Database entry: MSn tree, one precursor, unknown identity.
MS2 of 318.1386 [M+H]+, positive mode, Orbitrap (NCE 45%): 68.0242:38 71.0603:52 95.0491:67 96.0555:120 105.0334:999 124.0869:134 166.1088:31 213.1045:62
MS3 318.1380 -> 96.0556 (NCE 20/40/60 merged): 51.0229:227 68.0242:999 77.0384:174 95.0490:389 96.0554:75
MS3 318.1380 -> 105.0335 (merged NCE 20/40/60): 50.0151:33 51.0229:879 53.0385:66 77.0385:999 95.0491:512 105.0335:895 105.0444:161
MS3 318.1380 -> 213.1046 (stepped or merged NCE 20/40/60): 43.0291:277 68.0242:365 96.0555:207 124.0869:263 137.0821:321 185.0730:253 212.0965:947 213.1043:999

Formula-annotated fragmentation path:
C15H20N5OS+ -(C8H15N5S)-> C7H5O+
- Determine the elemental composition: C15H19N5OS
- Structure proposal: CCNc1nc(NCC)nc(SCC(=O)c2ccccc2)n1
